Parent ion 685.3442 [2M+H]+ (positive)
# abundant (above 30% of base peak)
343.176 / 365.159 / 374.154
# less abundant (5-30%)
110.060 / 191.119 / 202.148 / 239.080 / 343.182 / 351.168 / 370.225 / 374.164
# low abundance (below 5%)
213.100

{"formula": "C18H22N4O3", "fragments": "343.176 C18H23N4O3+; 191.119 C11H15N2O+; 110.060 C6H8NO+", "groups": "lactam; urea; benzene ring", "smiles": "Cc1ccc(N2CCC(NC(=O)NCc3nc(C)c(C)o3)C2=O)cc1", "instrument": "Bruker timsTOF Pro 2", "collision_energy": "20/40/60 eV combined", "ccs": "257.0"}
